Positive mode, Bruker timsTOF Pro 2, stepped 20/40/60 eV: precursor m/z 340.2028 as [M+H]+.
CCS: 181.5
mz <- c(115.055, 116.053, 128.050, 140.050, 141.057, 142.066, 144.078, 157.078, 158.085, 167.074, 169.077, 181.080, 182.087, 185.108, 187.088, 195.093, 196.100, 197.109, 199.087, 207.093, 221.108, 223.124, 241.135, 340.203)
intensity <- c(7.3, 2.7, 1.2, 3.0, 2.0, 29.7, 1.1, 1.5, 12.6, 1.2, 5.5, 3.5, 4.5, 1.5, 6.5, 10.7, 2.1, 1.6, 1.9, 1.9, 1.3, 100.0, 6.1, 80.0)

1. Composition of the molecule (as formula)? C20H25N3O2
2. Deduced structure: O=C(NC1CCN(c2nc3ccccc3cc2CO)CC1)C1CCC1
3. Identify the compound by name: N-{1-[3-(hydroxymethyl)quinolin-2-yl]piperidin-4-yl}cyclobutanecarboxamide
